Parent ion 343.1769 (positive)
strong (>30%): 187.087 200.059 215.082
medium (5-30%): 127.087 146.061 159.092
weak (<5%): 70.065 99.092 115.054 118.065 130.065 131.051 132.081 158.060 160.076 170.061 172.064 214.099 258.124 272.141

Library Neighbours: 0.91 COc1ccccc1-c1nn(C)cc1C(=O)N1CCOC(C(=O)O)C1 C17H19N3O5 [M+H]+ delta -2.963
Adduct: [M+H]+
Neutral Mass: 342.1692
Candidate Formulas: C11H22N10OS (-0.7 ppm), C18H22N4O3 (+1.3 ppm), C15H28F2O4S (+5.8 ppm), C11H27FN6OS2 (+7.1 ppm); 49 CHNOPSFCl formulas within 10 ppm
Formula: C18H22N4O3
Fragments: 215.082 C12H11N2O2+, 200.059 C11H8N2O2+, 187.087 C11H11N2O+, 159.092 C10H11N2+, 127.087 C6H11N2O+
Smiles: COc1ccccc1-c1nn(C)cc1C(=O)N1CCN(C)C(=O)C1C
Instrument: Bruker timsTOF Pro 2
Collision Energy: 40 eV
Ccs: 182.0
